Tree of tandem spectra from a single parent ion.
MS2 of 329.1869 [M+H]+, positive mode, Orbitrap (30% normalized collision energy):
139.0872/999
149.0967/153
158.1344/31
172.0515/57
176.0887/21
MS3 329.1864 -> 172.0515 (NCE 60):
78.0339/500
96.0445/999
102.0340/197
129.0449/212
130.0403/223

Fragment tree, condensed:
C19H25N2O3+ -(C8H17N2O)-> C11H8O2+
- MolecularFormula: C19H24N2O3
- Translate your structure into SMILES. CCC(CC(=O)Nc1c(C)ccn(C)c1=O)c1ccc(OC)cc1
